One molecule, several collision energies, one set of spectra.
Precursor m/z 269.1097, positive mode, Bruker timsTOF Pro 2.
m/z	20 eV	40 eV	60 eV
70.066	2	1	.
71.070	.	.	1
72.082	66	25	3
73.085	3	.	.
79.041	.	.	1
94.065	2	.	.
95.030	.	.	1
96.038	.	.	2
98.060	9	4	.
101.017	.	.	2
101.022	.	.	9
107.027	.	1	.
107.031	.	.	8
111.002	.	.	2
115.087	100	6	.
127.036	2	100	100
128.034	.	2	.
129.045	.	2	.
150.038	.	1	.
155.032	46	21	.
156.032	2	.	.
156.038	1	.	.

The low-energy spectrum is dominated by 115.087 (C5H11N2O+), the high-energy spectrum by 127.036 (C7H5F2+).
Name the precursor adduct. [M+H]+. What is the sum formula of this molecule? C13H14F2N2O2. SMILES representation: C=CCN(C)C(=O)NC1COc2cc(F)cc(F)c21. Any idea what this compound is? 1-(4,6-difluoro-2,3-dihydro-1-benzofuran-3-yl)-3-methyl-3-(prop-2-en-1-yl)urea.
